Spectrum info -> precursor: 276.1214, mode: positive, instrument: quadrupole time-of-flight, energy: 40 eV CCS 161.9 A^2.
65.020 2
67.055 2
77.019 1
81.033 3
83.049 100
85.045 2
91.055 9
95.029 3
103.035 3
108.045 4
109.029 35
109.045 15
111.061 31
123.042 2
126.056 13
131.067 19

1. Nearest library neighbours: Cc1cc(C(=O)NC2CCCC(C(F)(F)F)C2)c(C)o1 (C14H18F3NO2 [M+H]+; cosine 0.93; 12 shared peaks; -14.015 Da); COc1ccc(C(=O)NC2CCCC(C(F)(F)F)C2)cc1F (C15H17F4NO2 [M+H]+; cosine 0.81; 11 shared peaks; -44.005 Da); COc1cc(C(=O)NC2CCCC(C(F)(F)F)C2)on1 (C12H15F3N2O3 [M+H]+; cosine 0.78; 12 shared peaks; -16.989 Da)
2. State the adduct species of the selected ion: [M+H]+
3. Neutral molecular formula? C13H16F3NO2
4. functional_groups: amide; furan; trifluoromethyl
5. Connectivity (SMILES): Cc1cc(C(=O)NC2CCC(C(F)(F)F)CC2)co1
